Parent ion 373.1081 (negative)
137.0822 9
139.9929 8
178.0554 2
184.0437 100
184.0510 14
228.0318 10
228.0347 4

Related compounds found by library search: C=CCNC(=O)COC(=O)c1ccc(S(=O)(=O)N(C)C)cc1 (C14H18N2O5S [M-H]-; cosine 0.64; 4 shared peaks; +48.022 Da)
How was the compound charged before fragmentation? [M+HCOO]-
Neutral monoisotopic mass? 328.1093
Deduce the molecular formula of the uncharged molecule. C14H20N2O5S
Functional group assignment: ester; amide; sulfonamide; benzene ring
2D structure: CC(C)NC(=O)COC(=O)c1ccc(S(=O)(=O)N(C)C)cc1
Instrument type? Bruker timsTOF Pro 2
Collision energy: 40 eV
CCS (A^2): 182.8
